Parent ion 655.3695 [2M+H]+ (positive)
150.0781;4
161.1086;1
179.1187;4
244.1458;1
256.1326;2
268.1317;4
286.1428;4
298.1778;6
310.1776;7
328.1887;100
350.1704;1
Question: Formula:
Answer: C16H21N7O
Question: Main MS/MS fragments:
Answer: 328.1887 C16H22N7O+; 310.1776 C16H20N7+; 298.1778 C15H20N7+; 286.1428 C13H16N7O+; 268.1317 C13H14N7+
Question: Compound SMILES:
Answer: Cc1cc(NC2CCOC2c2ccnn2C(C)C)n2ncnc2n1
Question: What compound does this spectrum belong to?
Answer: 5-methyl-N-[(2S,3S)-2-[1-(propan-2-yl)-1H-pyrazol-5-yl]oxolan-3-yl]-[1,2,4]triazolo[1,5-a]pyrimidin-7-amine
Question: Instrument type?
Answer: Bruker timsTOF Pro 2
Question: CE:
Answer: 20/40/60 eV combined
Question: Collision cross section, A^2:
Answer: 271.7
